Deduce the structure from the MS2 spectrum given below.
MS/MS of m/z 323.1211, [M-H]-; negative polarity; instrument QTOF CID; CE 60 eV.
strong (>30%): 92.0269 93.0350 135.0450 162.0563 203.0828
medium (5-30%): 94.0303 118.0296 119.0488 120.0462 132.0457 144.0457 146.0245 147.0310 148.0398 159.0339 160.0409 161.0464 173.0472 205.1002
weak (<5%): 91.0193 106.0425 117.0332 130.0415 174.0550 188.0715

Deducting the [M-H]- adduct from the precursor gives 323.1211 + 1.0073 = 324.1284 Da.
Even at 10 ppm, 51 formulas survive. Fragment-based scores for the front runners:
C16H18F2N2O3 -0.5 ppm, 100%
C12H17FN8S +0.9 ppm, 100%
C19H17FN2O2 +3.0 ppm, 100%
C11H16N8O4 -3.3 ppm, 100%
C16H21FN2O2S -7.4 ppm, 100%
Coverage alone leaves C16H18F2N2O3 and C11H16N8O4 tied. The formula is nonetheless C16H18F2N2O3 (-0.5 ppm, RDBE 8).
Annotated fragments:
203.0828 C11H11N2O2-, loss of C5H6F2O
162.0563 C9H8NO2-, loss of C7H9F2NO
160.0409 C9H6NO2-, loss of C7H11F2NO
148.0398 C8H6NO2-, loss of C8H11F2NO
146.0245 C8H4NO2-, loss of C8H13F2NO
135.0450 C8H7O2-, loss of C8H10F2N2O
94.0303 C5H4NO-, loss of C11H13F2NO2
93.0350 C6H5O-, loss of C10H12F2N2O2
92.0269 C6H4O-, loss of C10H13F2N2O2
Putative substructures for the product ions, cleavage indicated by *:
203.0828 *N1CCN(C(=O)c2cccc(O)c2)CC1
93.0350 *c1cccc(O)c1
92.0269 *c1cccc(O)c1
Assigned: 3-{4-[(1S,2S)-2-(difluoromethyl)cyclopropanecarbonyl]piperazine-1-carbonyl}phenol / C16H18F2N2O3 / O=C(c1cccc(O)c1)N1CCN(C(=O)C2CC2C(F)F)CC1
